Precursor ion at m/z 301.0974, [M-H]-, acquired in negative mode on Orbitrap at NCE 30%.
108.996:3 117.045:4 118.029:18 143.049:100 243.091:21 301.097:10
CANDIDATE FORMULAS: C11H18N4O4S (-0.7 ppm), C11H24ClO5P (-1.0 ppm), C12H24Cl2O4 (-1.6 ppm), C19H14N2O2 (-2.8 ppm); 24 CHNOPSFCl formulas within 5 ppm
FORMULA: C19H14N2O2
FRAGMENTS: 143.049 C10H7O-; 118.029 C7H4NO-; 117.045 C7H5N2-
SMILES: N#Cc1ccccc1NC(=O)COc1ccc2ccccc2c1
